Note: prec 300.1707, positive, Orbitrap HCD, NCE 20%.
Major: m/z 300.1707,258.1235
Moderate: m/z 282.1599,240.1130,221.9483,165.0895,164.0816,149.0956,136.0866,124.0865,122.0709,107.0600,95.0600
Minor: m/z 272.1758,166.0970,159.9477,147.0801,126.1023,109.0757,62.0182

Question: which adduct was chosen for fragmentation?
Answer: [M+H]+
Question: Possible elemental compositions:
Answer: C17H21N3O2 (+0.2 ppm), C14H25ClF3N (+2.2 ppm), C9H25N5O4S (+2.3 ppm); 11 CHNOPSFCl formulas within 5 ppm
Question: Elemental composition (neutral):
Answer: C17H21N3O2
Question: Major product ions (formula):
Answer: 258.1235 C14H16N3O2+, 136.0866 C7H10N3+, 124.0865 C6H10N3+, 107.0600 C6H7N2+, 95.0600 C5H7N2+
Question: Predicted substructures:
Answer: amide, benzene ring, pyrazole
Question: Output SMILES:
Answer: CC(C)c1ccccc1OCC(=O)N1CCc2[nH]ncc2C1
